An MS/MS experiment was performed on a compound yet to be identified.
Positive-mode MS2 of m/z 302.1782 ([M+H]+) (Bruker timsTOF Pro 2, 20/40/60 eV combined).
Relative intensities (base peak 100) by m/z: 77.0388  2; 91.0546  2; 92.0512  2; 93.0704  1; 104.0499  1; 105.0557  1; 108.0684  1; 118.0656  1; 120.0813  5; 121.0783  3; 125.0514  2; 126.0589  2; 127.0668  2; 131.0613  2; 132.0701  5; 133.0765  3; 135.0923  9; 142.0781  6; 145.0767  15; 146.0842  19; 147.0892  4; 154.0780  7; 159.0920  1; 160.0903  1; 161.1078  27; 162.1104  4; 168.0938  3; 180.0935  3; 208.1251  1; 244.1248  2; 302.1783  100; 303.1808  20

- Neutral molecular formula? C16H20FN5
- Output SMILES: Cc1nccc(C2CCCN(c3nc(C)nc(C)c3F)C2)n1
